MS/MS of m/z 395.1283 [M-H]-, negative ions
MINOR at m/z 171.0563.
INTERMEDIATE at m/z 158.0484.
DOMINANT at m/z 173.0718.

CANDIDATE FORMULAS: C21H21ClN4O2 (+0.7 ppm), C18H21F5O4 (-1.1 ppm), C16H24ClF3N4S (-1.7 ppm), C14H26ClFN6S2 (+5.8 ppm), C18H21FN2O7 (+5.8 ppm); 160 CHNOPSFCl formulas within 10 ppm
FORMULA: C21H21ClN4O2
FRAGMENTS: 173.0718 C10H9N2O-, 171.0563 C10H7N2O-
SMILES: CC(c1nc2ccccc2c(=O)[nH]1)N1CCN(Cc2ccc(Cl)cc2)C(=O)C1
INSTRUMENT: Bruker timsTOF Pro 2
COLLISION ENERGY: 40 eV
CCS: 208.2
